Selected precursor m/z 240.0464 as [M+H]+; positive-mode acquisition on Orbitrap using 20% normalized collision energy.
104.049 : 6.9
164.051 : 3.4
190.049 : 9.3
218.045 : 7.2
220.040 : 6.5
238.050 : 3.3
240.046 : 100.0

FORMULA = C11H7F2NO3
PRECURSOR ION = C11H8F2NO3+
RDBE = 8
SMILES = c1(-c2ccccc2)nc(C(F)F)c(C(=O)O)o1
